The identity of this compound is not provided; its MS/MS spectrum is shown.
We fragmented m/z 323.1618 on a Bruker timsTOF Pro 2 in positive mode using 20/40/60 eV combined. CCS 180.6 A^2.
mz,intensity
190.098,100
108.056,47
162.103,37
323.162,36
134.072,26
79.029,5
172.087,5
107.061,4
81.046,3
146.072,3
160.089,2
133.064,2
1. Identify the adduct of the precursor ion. [M+H]+
2. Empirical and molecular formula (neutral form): C17H18N6O
3. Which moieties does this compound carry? amide, aniline nitrogen, benzene ring, piperidine, pyrazole
4. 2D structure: O=C(Nc1ccc2c[nH]nc2c1)C1CCN(c2cnccn2)CC1
